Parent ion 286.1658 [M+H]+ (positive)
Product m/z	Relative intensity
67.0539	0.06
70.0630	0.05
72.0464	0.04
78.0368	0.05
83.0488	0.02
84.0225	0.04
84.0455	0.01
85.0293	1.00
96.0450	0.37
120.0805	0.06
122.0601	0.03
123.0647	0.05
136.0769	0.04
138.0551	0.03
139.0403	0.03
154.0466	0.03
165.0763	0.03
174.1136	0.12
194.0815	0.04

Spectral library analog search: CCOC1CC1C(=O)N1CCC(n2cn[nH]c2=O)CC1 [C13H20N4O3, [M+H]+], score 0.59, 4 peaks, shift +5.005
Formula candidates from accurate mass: C15H27NS2 (+0.1 ppm), C14H23NO5 (+3.2 ppm), C13H24N3O2P (-7.3 ppm); 14 CHNOPSFCl formulas within 10 ppm
Deduce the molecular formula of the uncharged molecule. C14H23NO5
Identify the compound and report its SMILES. CCOC1CC1C(=O)N(CCC(=O)O)C1CCOCC1
Instrument: Bruker timsTOF Pro 2
CE: 40 eV
CCS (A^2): 165.9
